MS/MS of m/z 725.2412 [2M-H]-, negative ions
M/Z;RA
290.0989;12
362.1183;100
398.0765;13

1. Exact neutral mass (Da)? 363.1253
2. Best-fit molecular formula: C17H21N3O4S
3. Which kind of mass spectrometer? Bruker timsTOF Pro 2
4. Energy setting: 20 eV
5. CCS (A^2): 261.5
